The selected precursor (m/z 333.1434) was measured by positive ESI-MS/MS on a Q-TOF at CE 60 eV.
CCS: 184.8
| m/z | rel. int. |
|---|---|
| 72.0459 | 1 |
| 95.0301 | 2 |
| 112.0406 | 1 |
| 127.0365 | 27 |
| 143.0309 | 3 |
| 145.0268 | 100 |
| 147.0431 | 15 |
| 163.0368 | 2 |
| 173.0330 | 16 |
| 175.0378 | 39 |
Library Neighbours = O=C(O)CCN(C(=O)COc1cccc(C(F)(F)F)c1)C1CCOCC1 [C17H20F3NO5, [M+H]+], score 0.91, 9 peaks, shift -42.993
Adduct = [M+H]+
Formula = C15H19F3N2O3
Precursor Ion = C15H20F3N2O3+
Fragments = 147.0431 C9H7O2+; 145.0268 C7H4F3+
Smiles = CC(C)NC(=O)CCNC(=O)COc1ccc(C(F)(F)F)cc1
